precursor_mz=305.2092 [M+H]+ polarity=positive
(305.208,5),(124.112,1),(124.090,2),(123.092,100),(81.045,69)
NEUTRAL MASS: 304.2012
FORMULA: C15H24N6O
GROUPS: tertiary amine; morpholine; pyrazole
SMILES: CCCn1cc(CN2CCOC(c3nncn3CC)C2)cn1
INSTRUMENT: Bruker timsTOF Pro 2
COLLISION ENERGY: stepped 20/40/60 eV
CCS: 181.3
